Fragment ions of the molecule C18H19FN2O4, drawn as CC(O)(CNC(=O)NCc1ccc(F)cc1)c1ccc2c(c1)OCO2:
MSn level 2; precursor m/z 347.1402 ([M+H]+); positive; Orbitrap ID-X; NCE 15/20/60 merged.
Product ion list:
56.049(0.08)  103.054(0.28)  109.045(0.19)  120.081(0.13)  131.049(0.28)  148.076(0.09)  163.063(0.04)  178.086(1.00)  232.043(0.10)  329.130(0.49).
